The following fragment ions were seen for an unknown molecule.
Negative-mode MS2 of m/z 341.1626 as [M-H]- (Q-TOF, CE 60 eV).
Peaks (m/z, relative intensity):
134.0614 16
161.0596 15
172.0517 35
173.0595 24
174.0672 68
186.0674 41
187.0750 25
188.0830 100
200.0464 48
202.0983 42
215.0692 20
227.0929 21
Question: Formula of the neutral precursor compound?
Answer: C18H22N4O3
Question: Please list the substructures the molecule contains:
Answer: amide; pyridine; furan; pyrazole
Question: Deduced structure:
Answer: Cc1nn(C)c2[nH]c(=O)c(CCC(=O)NCCc3ccco3)c(C)c12
